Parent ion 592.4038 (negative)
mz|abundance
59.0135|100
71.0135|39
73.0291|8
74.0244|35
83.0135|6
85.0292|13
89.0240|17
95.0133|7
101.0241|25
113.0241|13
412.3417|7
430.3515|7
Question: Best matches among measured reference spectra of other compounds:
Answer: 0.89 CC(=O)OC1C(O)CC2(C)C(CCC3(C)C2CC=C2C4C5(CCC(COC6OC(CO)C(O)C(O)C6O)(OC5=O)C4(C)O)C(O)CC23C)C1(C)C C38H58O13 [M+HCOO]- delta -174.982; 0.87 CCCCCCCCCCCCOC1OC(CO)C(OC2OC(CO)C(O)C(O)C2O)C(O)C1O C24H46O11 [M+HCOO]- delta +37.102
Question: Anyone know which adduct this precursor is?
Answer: [M-H]-
Question: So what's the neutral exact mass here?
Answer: 593.4139
Question: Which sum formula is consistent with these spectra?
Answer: C30H59NO10
Question: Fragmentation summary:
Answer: 101.0241 C4H5O3-; 89.0240 C3H5O3-; 74.0244 C2H4NO2-; 71.0135 C3H3O2-; 59.0135 C2H3O2-
Question: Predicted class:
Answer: Fatty acyl glycosides
Question: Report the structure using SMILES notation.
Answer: CC(O)C(CCCCCCCCCCCCCCCCC(O)C(C)NCC(=O)O)OC1OC(CO)C(O)C(O)C1O
Question: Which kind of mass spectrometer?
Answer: Orbitrap ID-X
Question: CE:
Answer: NCE 60
